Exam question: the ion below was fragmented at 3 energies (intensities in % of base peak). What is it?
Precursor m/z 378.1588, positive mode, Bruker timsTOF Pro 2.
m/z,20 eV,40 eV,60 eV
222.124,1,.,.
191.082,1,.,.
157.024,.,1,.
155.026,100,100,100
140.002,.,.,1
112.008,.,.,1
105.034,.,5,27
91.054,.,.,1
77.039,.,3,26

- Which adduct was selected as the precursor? [M+H]+
- Propose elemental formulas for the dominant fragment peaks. 155.026 C8H8ClO+, 105.034 C7H5O+, 77.039 C6H5+
- Anyone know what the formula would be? C19H24ClN3O3
- Propose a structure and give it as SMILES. Clc1cc(CN(C)C(=O)c2nn(C)c3c2CC(C)OC3C)ccc1OC
